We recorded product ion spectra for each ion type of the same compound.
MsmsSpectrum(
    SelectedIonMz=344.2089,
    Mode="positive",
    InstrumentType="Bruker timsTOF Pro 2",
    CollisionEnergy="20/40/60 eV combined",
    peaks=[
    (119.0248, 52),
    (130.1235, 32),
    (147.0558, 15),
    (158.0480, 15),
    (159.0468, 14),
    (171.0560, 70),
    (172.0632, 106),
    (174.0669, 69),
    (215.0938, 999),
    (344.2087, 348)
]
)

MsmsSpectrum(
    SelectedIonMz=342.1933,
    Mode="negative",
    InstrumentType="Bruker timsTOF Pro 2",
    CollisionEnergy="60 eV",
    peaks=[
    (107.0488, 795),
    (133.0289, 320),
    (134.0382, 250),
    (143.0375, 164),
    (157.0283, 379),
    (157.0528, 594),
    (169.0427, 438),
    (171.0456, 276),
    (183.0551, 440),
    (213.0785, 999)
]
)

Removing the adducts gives 343.2016 from 344.2089 as [M+H]+, 343.2006 from 342.1933 as [M-H]-.
{"formula": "C18H25N5O2", "fragments": "from the [M+H]+ precursor, 215.0938 C11H11N4O+, 174.0669 C9H8N3O+, 171.0560 C10H7N2O+, 130.1235 C7H16NO+, 119.0248 C6H3N2O+", "name": "N-[6-(3,5-dimethyl-1H-pyrazol-1-yl)pyridin-3-yl]-3-(methoxymethyl)piperidine-1-carboxamide", "smiles": "COCC1CCCN(C(=O)Nc2ccc(-n3nc(C)cc3C)nc2)C1"}
